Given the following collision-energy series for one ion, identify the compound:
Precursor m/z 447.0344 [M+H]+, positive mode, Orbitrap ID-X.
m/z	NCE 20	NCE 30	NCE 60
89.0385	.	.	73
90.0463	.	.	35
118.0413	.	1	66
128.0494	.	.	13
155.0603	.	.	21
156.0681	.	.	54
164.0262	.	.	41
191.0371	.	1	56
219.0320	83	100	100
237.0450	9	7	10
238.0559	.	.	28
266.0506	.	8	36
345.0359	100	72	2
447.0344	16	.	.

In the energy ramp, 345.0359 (C16H13N2O3S2+) starts as the base peak and 219.0320 (C11H8ClN2O+) ends as it.
- Major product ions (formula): 345.0359 C16H13N2O3S2+; 219.0320 C11H8ClN2O+; 191.0371 C10H8ClN2+; 155.0603 C10H7N2+; 90.0463 C7H6+; 89.0385 C7H5+
- Provide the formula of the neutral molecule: C19H15ClN4O3S2
- Name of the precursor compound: 3-[(4-chloro-1H-pyrazol-1-yl)methyl]-N-[6-(methylsulfonyl)-1,3-benzothiazol-2-yl]benzamide
- Structure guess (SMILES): CS(=O)(=O)c1ccc2nc(NC(=O)c3cccc(Cn4cc(Cl)cn4)c3)sc2c1
